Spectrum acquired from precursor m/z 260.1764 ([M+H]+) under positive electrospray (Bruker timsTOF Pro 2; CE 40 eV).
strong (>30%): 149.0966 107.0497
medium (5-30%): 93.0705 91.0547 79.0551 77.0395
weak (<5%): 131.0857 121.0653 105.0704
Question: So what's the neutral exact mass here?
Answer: 259.1685
Question: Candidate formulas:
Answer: C15H21N3O (+2.6 ppm), C13H26NO2P (-3.8 ppm), C10H21F4N3 (+7.6 ppm); 6 CHNOPSFCl formulas within 10 ppm
Question: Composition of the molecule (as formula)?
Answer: C15H21N3O
Question: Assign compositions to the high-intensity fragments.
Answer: 149.0966 C10H13O+, 107.0497 C7H7O+, 93.0705 C7H9+, 91.0547 C7H7+, 79.0551 C6H7+, 77.0395 C6H5+
Question: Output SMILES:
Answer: CCCOc1cccc(CNCCn2ccnc2)c1
